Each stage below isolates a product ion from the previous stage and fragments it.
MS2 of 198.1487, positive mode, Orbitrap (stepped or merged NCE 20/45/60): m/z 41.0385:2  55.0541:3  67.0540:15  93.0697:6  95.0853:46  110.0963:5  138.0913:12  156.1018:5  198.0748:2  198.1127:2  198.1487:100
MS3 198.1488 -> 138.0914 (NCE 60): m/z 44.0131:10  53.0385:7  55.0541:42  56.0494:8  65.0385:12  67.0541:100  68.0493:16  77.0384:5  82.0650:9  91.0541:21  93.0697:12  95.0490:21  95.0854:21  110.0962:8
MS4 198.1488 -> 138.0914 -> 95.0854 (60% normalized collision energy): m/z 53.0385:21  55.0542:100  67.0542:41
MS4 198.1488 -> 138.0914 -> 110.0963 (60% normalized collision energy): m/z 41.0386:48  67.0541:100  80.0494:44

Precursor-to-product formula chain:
C11H20NO2+ -(C3H8O)-> C8H12NO+ -(CHNO)-> C7H11+
C11H20NO2+ -(C3H8O)-> C8H12NO+ -(CO)-> C7H12N+
ADDUCT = [M+H]+
FORMULA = C11H19NO2
SMILES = CC(C)N1C2CCC1CC(C(=O)O)C2
NAME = 8-(propan-2-yl)-8-azabicyclo[3.2.1]octane-3-carboxylic acid
